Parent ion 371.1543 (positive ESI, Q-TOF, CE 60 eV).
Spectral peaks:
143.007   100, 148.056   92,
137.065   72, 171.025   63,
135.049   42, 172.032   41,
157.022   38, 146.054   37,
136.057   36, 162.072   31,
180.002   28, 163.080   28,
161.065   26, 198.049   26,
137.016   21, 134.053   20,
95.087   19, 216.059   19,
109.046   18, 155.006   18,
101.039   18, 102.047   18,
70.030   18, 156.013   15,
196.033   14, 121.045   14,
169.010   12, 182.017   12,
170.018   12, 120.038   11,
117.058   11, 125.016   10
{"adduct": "[M+H]+", "formula": "C18H24ClFN2O3", "smiles": "c1cc(F)c(Cl)cc1C1CN(C(=O)NC(CC)C2CCCO2)CCO1"}
